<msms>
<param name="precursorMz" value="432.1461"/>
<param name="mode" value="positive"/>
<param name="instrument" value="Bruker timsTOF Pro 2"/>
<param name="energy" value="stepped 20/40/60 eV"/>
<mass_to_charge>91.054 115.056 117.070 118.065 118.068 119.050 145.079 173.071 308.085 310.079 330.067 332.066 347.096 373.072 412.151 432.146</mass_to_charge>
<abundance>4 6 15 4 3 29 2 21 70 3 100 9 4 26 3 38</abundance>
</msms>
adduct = [M+Na]+
formula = C21H23N5O2S
precursor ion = C21H23N5NaO2S+
fragments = 373.072 C18H14N4NaO2S+; 330.067 C17H13N3NaOS+; 308.085 C17H14N3OS+
smiles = Cc1cccc(-c2nnc(SCC(=O)NC(=O)NC(C)C)n2-c2ccccc2)c1
